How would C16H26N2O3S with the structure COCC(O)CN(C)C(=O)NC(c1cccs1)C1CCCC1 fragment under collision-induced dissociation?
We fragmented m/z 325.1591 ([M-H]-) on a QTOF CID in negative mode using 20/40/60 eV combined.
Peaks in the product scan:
big peaks (>30%) | 82.996 [C4H3S-] 206.063 [C11H12NOS-] 325.158 [C16H25N2O3S-]
mid-size peaks (5-30%) | 118.087 [C5H12NO2-]
small peaks (<5%) | 84.046 [C4H6NO-] 122.062 [C7H8NO-]
CCS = 179.4
